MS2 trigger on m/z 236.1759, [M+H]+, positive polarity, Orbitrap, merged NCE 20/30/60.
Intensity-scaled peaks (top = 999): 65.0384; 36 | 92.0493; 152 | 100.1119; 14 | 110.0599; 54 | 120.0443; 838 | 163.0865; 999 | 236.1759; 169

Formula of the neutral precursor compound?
C13H21N3O
Product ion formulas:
163.0865 C9H11N2O+; 120.0443 C7H6NO+; 92.0493 C6H6N+
Compound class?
Benzoic acids and derivatives
Molecular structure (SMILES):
CCN(CC)CCNC(=O)c1ccc(N)cc1
So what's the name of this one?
Procainamide
